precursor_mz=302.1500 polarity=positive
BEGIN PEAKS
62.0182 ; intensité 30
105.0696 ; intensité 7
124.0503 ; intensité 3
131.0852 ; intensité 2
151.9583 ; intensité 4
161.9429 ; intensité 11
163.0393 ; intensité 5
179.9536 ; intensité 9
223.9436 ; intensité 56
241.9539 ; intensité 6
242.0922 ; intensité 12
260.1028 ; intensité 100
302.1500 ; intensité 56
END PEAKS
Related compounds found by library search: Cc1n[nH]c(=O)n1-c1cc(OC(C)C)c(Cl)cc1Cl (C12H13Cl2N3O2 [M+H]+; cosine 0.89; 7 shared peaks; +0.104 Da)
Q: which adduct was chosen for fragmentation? [M+H]+
Top-ranked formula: C16H19N3O3
What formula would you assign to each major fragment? 260.1028 C13H14N3O3+, 242.0922 C13H12N3O2+, 163.0393 C9H7O3+, 124.0503 C5H6N3O+, 105.0696 C8H9+
Any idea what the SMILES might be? C1COc2cc(C(=O)Nc3cc(C)nn3C(C)C)ccc2O1
Instrument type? Orbitrap ID-X
Which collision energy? 20% (normalized)
